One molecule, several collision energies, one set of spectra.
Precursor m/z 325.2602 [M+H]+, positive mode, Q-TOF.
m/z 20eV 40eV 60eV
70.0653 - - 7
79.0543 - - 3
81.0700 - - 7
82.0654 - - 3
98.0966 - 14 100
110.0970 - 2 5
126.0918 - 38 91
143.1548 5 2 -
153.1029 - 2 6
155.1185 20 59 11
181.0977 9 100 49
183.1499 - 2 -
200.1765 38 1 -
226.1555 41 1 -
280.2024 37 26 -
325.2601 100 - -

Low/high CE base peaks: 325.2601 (C17H33N4O2+) / 98.0966 (C6H12N+).
Question: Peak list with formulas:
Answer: 280.2024 C15H26N3O2+, 226.1555 C11H20N3O2+, 200.1765 C10H22N3O+, 181.0977 C9H13N2O2+, 155.1185 C8H15N2O+, 126.0918 C7H12NO+, 98.0966 C6H12N+
Question: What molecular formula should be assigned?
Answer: C17H32N4O2
Question: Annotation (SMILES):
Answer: CN(C)CC1CCCCN1C(=O)CNC(=O)NC1CCCCC1
Question: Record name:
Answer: 1-cyclohexyl-3-(2-{2-[(dimethylamino)methyl]piperidin-1-yl}-2-oxoethyl)urea
